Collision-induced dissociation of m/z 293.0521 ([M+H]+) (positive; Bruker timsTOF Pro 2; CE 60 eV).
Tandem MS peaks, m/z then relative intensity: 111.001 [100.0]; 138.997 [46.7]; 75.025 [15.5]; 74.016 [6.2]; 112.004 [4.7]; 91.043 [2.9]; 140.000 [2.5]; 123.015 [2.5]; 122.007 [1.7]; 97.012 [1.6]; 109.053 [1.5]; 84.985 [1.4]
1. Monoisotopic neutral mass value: 292.0437
2. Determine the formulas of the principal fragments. 75.025 C6H3+; 74.016 C6H2+
3. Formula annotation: C14H13ClN2OS
4. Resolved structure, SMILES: CSCc1ccnc(NC(=O)c2ccccc2Cl)c1
